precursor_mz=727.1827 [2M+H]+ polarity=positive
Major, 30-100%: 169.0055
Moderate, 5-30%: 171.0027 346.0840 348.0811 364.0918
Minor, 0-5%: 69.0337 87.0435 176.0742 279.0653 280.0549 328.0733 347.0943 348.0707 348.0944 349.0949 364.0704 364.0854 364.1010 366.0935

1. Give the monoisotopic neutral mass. 363.0874
2. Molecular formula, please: C18H18ClNO5
3. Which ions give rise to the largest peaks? 346.0840 C18H17ClNO4+, 169.0055 C8H6ClO2+
4. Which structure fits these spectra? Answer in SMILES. O=C(Nc1ccc(OCCCC(=O)O)cc1)c1c(Cl)cccc1OC
5. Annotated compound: 4-[4-(2-chloro-6-methoxybenzamido)phenoxy]butanoic acid
6. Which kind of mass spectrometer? Bruker timsTOF Pro 2
7. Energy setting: 60 eV
8. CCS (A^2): 258.8
